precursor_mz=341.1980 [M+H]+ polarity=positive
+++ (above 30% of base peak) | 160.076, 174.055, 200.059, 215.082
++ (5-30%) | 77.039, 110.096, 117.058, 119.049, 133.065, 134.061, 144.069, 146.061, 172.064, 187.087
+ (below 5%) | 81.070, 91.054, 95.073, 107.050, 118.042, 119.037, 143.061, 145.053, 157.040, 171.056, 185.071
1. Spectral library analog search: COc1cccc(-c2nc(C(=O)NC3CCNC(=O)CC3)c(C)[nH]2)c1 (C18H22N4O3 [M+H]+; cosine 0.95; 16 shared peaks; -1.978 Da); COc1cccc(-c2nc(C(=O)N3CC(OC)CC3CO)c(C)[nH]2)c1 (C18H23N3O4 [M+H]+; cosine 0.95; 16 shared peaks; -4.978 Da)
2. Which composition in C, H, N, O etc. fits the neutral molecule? C19H24N4O2
3. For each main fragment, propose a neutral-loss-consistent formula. 215.082 C12H11N2O2+, 200.059 C11H8N2O2+, 172.064 C10H8N2O+, 144.069 C9H8N2+, 134.061 C8H8NO+, 119.049 C8H7O+, 117.058 C8H7N+, 110.096 C7H12N+
4. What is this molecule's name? N-{6-azaspiro[2.5]octan-1-yl}-2-(3-methoxyphenyl)-5-methyl-1H-imidazole-4-carboxamide
5. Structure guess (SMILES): N1CCC2(CC1)CC2NC(=O)c1nc(-c2cccc(OC)c2)[nH]c1C
6. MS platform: Bruker timsTOF Pro 2
7. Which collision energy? 60 eV
8. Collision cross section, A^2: 193.8
